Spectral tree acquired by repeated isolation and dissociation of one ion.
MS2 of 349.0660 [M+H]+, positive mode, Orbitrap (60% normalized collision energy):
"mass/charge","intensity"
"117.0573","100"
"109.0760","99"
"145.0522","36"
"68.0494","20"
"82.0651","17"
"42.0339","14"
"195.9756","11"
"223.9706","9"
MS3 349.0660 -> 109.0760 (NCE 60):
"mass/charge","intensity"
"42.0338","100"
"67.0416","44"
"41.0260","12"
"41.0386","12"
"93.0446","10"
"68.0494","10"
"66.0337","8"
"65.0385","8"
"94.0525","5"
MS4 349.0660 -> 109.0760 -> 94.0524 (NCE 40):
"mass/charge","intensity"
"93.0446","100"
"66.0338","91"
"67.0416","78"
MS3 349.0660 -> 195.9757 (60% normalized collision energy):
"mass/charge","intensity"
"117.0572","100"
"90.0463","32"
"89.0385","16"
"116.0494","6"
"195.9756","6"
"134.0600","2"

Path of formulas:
C15H18BrN4O+ -(C9H9BrN2O)-> C6H9N2+ -(CH3)-> C5H6N2+
C15H18BrN4O+ -(C7H11N3O)-> C8H7BrN+
What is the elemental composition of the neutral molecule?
C15H17BrN4O
Assigned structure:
Cn1cc(CCNC(=O)c2cc(Br)cnc2C2CC2)cn1
